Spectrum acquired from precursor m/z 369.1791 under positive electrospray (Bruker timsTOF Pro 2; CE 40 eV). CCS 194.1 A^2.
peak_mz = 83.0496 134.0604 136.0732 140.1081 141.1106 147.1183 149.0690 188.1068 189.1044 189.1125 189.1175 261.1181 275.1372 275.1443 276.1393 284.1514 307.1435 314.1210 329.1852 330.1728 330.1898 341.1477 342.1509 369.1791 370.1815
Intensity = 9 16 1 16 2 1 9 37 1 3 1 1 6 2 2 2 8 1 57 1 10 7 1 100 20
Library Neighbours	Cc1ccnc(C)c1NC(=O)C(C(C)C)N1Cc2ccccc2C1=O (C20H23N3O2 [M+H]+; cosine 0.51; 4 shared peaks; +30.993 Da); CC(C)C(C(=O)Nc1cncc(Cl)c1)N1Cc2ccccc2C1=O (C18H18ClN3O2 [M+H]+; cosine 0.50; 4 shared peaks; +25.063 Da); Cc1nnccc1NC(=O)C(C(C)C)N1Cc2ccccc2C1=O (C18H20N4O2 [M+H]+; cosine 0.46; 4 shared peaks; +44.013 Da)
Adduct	[M+Na]+
Candidate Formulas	C19H26N2O4 (+1.8 ppm), C17H28F2N2OS (+2.4 ppm), C9H28Cl2N10 (+6.7 ppm), C17H25F3N2O2 (+8.9 ppm); 38 CHNOPSFCl formulas within 10 ppm
Formula	C19H26N2O4
Smiles	CNC(=O)C1(COC)CCCN1C(=O)c1ccc(OC2CCC2)cc1
